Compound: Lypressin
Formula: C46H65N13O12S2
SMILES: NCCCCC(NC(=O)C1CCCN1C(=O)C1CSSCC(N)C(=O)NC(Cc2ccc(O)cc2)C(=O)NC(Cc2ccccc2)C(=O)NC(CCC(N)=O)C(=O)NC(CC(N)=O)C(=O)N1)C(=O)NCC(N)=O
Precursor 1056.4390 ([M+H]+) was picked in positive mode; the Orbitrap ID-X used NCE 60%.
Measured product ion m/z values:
dominant, >30%:
120.080 [C8H10N+], 84.080, 136.075 [C8H10NO+], 70.065 [C4H8N+]
intermediate, 5-30%:
84.044, 129.102, 91.054 [C7H7+], 103.054
